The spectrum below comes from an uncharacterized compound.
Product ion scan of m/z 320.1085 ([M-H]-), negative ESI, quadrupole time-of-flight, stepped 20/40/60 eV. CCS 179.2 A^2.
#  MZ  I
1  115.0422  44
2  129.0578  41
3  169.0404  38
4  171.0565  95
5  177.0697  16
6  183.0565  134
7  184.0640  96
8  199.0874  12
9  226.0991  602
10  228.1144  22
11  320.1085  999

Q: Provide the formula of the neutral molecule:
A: C15H19N3O3S
Q: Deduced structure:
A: C1CN(C(=O)c2ccc3[nH]ccc3c2)CCN1S(=O)(=O)CC
